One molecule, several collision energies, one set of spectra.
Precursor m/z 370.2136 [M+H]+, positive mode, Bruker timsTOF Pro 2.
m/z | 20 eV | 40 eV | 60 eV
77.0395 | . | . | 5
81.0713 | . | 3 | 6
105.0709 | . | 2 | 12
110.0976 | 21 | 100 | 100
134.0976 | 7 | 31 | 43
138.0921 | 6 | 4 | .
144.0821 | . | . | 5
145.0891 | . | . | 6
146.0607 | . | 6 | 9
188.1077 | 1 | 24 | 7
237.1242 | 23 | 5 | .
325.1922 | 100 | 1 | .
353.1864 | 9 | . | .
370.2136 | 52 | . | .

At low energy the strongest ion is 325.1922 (C20H25N2O2+), but at high energy 110.0976 (C7H12N+) outgrows it.
Major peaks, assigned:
325.1922 C20H25N2O2+, 237.1242 C12H17N2O3+, 188.1077 C12H14NO+, 134.0976 C9H12N+, 110.0976 C7H12N+, 105.0709 C8H9+
Molecular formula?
C21H27N3O3
Write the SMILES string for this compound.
Cc1cccc(N2CC(C(=O)N3CC4CCCC4C3C(N)=O)CC2=O)c1C
